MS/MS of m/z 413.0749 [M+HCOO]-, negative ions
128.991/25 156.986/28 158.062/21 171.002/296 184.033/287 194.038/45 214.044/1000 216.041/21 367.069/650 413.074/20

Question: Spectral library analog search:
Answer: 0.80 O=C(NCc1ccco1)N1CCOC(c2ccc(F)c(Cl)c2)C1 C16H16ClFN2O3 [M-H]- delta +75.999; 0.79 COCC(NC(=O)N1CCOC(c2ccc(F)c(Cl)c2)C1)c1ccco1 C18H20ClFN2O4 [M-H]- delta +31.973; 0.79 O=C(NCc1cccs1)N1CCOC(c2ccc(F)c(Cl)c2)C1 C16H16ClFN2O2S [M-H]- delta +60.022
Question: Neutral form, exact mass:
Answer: 368.0762
Question: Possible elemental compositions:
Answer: C14H13FN4O7 (-0.4 ppm), C17H18ClFN2O2S (+1.5 ppm), C9H16F4N4O5S (-2.9 ppm), C9H19F3N4O4S2 (-8.9 ppm), C13H19ClF5O2P (+9.7 ppm); 157 CHNOPSFCl formulas within 10 ppm
Question: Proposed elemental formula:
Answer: C17H18ClFN2O2S
Question: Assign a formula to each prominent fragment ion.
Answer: 367.069 C17H17ClFN2O2S-, 214.044 C10H10ClFNO-, 171.002 C8H5ClFO-
Question: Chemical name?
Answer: 2-(3-chloro-4-fluorophenyl)-N-[2-(thiophen-2-yl)ethyl]morpholine-4-carboxamide
Question: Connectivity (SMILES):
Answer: O=C(NCCc1cccs1)N1CCOC(c2ccc(F)c(Cl)c2)C1
Question: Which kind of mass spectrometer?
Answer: Bruker timsTOF Pro 2
Question: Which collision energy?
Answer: stepped 20/40/60 eV
Question: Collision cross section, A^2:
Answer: 195.9
